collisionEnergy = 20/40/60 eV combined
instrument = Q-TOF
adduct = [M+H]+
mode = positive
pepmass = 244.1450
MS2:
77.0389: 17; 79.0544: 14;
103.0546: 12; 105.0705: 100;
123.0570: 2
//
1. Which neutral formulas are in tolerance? C6H19ClFN7 (+1.1 ppm), C14H17N3O (+2.3 ppm), C11H18FN3O2 (-2.4 ppm), C8H19F2N3O3 (-7.1 ppm), C9H17F4N3 (+7.7 ppm); 8 CHNOPSFCl formulas within 10 ppm
2. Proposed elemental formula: C14H17N3O
3. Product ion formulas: 105.0705 C8H9+, 103.0546 C8H7+, 79.0544 C6H7+, 77.0389 C6H5+
4. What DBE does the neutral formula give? 8
5. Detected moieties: amide; benzene ring; pyrazole
6. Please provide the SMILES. Cc1ccc(CNC(=O)c2n[nH]c(C)c2C)cc1
